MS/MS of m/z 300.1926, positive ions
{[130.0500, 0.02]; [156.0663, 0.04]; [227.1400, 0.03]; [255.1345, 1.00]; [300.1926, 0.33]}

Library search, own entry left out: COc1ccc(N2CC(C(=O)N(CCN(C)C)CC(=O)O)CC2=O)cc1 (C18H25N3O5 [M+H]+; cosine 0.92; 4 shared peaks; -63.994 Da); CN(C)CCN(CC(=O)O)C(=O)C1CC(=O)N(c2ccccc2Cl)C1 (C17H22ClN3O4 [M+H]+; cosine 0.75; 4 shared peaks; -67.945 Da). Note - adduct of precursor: [M+H]+. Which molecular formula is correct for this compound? C14H25N3O4. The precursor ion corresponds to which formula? C14H26N3O4+. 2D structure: CC(C)N1CC(C(=O)N(CCN(C)C)CC(=O)O)CC1=O. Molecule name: 2-{N-[2-(dimethylamino)ethyl]-1-[5-oxo-1-(propan-2-yl)pyrrolidin-3-yl]formamido}acetic acid. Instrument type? Bruker timsTOF Pro 2. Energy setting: 20 eV. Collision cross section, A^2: 169.2.
